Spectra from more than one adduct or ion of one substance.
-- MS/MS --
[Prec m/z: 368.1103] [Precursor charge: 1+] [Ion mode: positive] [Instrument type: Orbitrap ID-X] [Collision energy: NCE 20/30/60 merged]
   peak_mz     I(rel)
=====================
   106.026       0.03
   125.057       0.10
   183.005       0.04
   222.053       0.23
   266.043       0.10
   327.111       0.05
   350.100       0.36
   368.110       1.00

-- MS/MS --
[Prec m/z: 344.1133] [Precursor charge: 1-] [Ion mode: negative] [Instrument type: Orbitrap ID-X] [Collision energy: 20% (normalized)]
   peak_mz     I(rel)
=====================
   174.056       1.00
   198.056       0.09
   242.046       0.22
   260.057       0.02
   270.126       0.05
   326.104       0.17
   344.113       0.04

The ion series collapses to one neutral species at 345.1211 from 368.1103 as [M+Na]+; 345.1206 from 344.1133 as [M-H]-.
Q: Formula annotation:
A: C18H19NO6
Q: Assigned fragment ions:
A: from the [M+Na]+ precursor, 350.100 C18H17NNaO5+, 327.111 C18H17NO5+, 266.043 C13H9NNaO4+, 222.053 C12H9NNaO2+, 125.057 C5H10NaO2+
Q: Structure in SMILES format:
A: CC1=C(C(=O)OCC2CCCO2)C2(O)C(=O)c3ccccc3C2(O)N1
